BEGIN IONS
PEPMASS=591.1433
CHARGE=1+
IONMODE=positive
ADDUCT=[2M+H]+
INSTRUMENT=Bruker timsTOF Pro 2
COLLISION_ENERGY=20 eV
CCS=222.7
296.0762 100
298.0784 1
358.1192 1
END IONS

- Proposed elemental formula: C14H14FNO3S
